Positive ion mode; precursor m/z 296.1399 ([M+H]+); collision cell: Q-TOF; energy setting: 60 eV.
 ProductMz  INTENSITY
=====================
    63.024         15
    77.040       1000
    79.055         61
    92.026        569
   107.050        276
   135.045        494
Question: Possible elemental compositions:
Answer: C17H17N3O2 (+1.9 ppm), C9H22ClN7S (-6.7 ppm), C11H22ClN3O4 (+9.3 ppm), C14H21N3O2S (-9.6 ppm), C10H22N3O5P (+9.9 ppm); 23 CHNOPSFCl formulas within 10 ppm
Question: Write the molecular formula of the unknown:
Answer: C17H17N3O2
Question: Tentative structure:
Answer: COc1ccc(C(=O)N(CCC#N)Cc2ccccn2)cc1
Question: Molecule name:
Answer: N-(2-cyanoethyl)-4-methoxy-N-[(pyridin-2-yl)methyl]benzamide
